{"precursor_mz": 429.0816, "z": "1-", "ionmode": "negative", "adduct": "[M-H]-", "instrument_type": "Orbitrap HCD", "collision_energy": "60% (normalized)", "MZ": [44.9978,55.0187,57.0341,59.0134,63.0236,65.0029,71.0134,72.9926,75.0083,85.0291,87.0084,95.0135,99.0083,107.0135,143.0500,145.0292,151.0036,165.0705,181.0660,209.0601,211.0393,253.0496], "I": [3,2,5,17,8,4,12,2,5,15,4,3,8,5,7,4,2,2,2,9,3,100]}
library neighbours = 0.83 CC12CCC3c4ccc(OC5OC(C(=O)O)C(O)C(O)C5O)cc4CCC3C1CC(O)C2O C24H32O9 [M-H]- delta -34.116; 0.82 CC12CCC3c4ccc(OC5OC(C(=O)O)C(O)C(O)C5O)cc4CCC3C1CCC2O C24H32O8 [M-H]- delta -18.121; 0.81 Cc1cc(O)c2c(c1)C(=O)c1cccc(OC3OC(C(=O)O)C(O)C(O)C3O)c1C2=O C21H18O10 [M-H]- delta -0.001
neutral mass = 430.0900
formula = C21H18O10
fragments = 253.0496 C15H9O4-, 209.0601 C14H9O2-, 99.0083 C4H3O3-, 85.0291 C4H5O2-, 75.0083 C2H3O3-, 71.0134 C3H3O2-, 59.0134 C2H3O2-, 57.0341 C3H5O-
class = Flavonoids / Flavonoid glycosides
smiles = O=C(O)C1OC(Oc2cc(O)c3c(=O)cc(-c4ccccc4)oc3c2)C(O)C(O)C1O
name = Chrysin 7-glucuronide
main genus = Scutellaria
